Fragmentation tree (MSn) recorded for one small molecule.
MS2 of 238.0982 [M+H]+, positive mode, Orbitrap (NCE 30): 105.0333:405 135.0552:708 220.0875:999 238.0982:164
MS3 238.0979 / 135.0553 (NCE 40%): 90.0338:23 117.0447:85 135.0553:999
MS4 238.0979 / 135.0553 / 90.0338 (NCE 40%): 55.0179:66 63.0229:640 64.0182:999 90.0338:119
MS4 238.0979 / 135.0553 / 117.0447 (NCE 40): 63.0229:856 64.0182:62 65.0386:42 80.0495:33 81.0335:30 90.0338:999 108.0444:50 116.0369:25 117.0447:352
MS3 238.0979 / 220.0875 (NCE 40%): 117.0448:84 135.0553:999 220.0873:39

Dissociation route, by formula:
C14H12N3O+, minus H2O gives C14H10N3+
Formula	C14H11N3O
Smiles	O=C(Nc1cc2cc[nH]c2cn1)c1ccccc1
Name	OAC1
